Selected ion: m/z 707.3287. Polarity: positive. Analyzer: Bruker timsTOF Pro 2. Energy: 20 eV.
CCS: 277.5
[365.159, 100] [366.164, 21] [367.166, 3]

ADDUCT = [2M+Na]+
FORMULA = C18H22N4O3
PRECURSOR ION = C36H44N8NaO6+
